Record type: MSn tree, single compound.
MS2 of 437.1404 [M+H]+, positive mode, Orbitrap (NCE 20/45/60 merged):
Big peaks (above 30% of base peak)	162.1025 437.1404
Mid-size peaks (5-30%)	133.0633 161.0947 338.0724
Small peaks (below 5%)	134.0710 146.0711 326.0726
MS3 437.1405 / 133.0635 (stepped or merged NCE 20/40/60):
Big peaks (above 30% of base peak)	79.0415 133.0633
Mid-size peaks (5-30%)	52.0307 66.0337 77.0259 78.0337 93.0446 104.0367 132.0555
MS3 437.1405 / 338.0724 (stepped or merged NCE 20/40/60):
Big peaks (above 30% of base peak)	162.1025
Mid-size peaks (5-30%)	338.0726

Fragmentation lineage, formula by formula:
C20H26ClN4O3S+, minus C13H19ClNO3S gives C7H7N3+
C20H26ClN4O3S+, minus C5H9NO gives C15H17ClN3O2S+
Q: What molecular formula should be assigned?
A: C20H25ClN4O3S
Q: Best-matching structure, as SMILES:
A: CCn1c(CNC(=O)C2CCC2)nc2c1CN(S(=O)(=O)c1ccc(Cl)cc1)CC2
